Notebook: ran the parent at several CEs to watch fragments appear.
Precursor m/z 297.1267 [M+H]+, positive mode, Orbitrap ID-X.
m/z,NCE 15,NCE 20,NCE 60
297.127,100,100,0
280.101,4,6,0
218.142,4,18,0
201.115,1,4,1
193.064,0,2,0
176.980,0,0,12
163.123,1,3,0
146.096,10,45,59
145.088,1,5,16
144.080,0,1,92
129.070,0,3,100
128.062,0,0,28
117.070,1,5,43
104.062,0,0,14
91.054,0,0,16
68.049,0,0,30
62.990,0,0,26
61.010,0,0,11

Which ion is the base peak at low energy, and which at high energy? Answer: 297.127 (C14H21N2O3S+) and 129.070 (C10H9+), respectively.
Determine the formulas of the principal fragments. 218.142 C13H18N2O+; 146.096 C10H12N+; 145.088 C10H11N+; 144.080 C10H10N+; 129.070 C10H9+; 128.062 C10H8+; 117.070 C9H9+; 104.062 C8H8+. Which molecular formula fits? C14H20N2O3S. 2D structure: CC(C(=O)N1CC(N)C(c2ccccc2)C1)S(C)(=O)=O.
